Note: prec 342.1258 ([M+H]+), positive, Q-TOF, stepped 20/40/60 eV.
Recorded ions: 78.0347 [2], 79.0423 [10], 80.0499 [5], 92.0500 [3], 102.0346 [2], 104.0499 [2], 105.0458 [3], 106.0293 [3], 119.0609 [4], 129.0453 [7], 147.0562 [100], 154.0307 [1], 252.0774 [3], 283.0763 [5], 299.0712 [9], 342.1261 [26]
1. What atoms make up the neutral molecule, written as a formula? C18H16FN3O3
2. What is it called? N-[5-fluoro-2-(propan-2-yloxy)phenyl]-5-(pyridin-3-yl)-1,2-oxazole-3-carboxamide
3. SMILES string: CC(C)Oc1ccc(F)cc1NC(=O)c1cc(-c2cccnc2)on1
